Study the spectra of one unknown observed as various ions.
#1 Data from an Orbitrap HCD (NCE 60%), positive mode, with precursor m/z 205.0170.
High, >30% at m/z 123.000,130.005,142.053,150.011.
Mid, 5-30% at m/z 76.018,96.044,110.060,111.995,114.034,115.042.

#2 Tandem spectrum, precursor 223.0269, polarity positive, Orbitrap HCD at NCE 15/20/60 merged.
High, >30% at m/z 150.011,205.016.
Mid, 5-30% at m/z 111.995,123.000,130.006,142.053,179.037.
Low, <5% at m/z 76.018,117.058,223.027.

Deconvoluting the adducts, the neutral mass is 222.0203 from 205.0170 as [M+H-H2O]+, 222.0196 from 223.0269 as [M+H]+.
FORMULA: C10H7ClN2O2
FRAGMENTS: from the [M+H]+ precursor, 205.016 C10H6ClN2O+; 179.037 C9H8ClN2+; 142.053 C9H6N2+; 111.995 C5H3ClN+; 76.018 C5H2N+
SMILES: O=C(O)c1cccn1-c1ncccc1Cl
